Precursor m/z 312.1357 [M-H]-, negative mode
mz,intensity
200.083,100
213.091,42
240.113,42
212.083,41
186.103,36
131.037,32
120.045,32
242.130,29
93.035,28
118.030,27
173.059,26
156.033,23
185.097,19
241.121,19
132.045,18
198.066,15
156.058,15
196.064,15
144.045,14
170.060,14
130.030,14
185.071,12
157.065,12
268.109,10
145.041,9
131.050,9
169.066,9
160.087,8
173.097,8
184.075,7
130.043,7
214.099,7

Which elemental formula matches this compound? C17H19N3O3
Output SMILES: CC(=O)Nc1[nH]nc(C2CCCC2)c1-c1ccc2c(c1)OCO2
Instrument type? Bruker timsTOF Pro 2
CE: 60 eV
CCS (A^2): 179.6
